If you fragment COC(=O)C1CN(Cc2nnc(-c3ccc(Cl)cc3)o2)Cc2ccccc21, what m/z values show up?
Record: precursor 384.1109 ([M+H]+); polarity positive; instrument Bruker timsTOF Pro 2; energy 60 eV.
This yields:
BIG PEAKS (above 30% of base peak):
103.054 [C8H7+] 144.081 [C10H10N+] 204.102 [C12H14NO2+]
MID-SIZE PEAKS (5-30%):
115.054 [C9H7+] 116.062 [C9H8+] 117.070 [C9H9+] 130.065 [C9H8N+] 146.097 [C10H12N+]
CCS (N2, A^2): 194.2
